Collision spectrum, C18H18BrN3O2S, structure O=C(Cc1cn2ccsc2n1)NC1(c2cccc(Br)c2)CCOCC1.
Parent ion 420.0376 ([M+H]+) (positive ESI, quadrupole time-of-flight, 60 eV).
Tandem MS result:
mass | Relative | label
---: | ---: | ---:
104.061 | 4 | 
111.001 | 3 | 
115.054 | 5 | 
116.062 | 5 | 
117.071 | 4 | 
129.072 | 7 | 
130.078 | 24 | C10H10+
137.018 | 100 | C6H5N2S+
142.078 | 4 | C11H10+
165.012 | 9 | C7H5N2OS+
168.966 | 6 | C7H6Br+
